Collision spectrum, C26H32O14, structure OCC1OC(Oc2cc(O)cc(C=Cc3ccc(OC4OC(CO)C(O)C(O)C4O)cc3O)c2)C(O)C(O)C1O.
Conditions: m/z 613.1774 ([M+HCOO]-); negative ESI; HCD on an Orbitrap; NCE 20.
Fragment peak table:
243.0652 16 C14H11O4-
405.1172 48 C20H21O9-
567.1691 100
